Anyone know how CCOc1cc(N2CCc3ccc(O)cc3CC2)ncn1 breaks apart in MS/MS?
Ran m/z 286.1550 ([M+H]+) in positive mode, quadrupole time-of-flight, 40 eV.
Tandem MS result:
- 119.087[10.1]
- 124.051[11.9]
- 147.081[39.8]
- 186.092[8.4]
- 213.103[13.1]
- 214.088[37.5]
- 258.124[100.0]
